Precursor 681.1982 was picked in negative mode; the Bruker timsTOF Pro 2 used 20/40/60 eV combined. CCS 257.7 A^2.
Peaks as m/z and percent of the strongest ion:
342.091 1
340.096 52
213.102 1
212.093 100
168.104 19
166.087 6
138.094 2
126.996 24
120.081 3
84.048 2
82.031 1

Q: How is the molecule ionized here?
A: [2M-H]-
Q: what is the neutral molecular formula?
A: C16H20ClNO5
Q: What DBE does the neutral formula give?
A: 7
Q: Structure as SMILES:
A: O=C(O)CN(C(=O)CCOc1ccc(Cl)cc1)C1CCOCC1
